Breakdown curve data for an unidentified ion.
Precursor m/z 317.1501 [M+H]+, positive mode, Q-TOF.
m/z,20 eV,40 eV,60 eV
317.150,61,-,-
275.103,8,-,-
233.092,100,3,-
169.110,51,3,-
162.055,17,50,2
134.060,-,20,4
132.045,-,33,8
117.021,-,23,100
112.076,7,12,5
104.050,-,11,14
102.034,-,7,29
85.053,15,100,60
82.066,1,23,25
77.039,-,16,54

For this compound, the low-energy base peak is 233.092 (C12H13N2O3+) and the high-energy base peak is 117.021 (C7H3NO+).
Formula: C17H20N2O4
Smiles: COc1cc(OCC(=O)N2CCOCC2C2CC2)ccc1C#N
